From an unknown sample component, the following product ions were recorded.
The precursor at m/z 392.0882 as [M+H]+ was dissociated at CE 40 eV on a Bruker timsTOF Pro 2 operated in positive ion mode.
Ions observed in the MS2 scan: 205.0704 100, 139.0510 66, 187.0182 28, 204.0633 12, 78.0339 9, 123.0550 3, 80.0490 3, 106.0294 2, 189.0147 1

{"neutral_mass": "391.0802", "precursor_ion": "C18H16F2N3O3S+", "fragments": "204.0633 C12H8F2N+, 123.0550 C6H7N2O+, 78.0339 C5H4N+", "formula": "C18H15F2N3O3S", "rdbe": "12", "groups": "amide, aniline nitrogen, sulfonamide, benzene ring, aryl fluoride", "smiles": "c1c(F)ccc(NS(=O)(=O)c2cc(C(N)=O)n(C)c2)c1-c1ccc(F)cc1"}
